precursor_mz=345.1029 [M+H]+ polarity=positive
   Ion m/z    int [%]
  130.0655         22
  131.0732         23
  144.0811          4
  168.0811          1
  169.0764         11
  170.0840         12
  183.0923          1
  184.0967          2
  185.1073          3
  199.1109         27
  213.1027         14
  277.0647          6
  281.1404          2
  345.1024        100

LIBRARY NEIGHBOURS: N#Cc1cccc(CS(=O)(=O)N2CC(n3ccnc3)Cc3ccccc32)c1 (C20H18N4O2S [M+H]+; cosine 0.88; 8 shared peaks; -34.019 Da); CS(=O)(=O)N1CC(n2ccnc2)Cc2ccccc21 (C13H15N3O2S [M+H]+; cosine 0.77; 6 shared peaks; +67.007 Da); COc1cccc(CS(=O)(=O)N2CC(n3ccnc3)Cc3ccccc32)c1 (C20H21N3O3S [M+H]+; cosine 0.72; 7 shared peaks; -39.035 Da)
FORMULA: C16H16N4O3S
FRAGMENTS: 169.0764 C11H9N2+; 131.0732 C9H9N+; 130.0655 C9H8N+
SMILES: O=S(=O)(Cc1ccon1)N1CC(n2ccnc2)Cc2ccccc21
INSTRUMENT: Bruker timsTOF Pro 2
COLLISION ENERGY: 20 eV
